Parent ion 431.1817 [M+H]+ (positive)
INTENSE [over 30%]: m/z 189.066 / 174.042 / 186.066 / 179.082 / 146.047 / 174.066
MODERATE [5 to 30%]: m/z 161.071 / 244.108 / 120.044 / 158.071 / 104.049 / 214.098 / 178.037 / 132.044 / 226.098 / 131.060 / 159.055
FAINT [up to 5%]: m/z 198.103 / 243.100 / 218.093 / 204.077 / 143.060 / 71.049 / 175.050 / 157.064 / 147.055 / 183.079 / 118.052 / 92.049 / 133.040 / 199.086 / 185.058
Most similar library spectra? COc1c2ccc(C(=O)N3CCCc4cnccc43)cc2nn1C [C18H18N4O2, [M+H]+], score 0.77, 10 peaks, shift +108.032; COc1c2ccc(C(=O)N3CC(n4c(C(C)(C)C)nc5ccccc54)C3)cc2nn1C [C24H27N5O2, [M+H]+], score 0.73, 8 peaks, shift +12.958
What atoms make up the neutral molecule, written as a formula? C23H22N6O3
Annotate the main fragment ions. 244.108 C13H14N3O2+; 189.066 C10H9N2O2+; 186.066 C10H8N3O+; 174.066 C9H8N3O+; 174.042 C9H6N2O2+; 161.071 C9H9N2O+; 146.047 C8H6N2O+; 120.044 C7H6NO+
Functional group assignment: amide; methoxy; benzene ring; pyridine; pyrazole
Top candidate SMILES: COc1c2ccc(C(=O)N3CC(Cn4nc(-c5cccnc5)ccc4=O)C3)cc2nn1C
MS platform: Orbitrap ID-X
Collision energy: 60% (normalized)
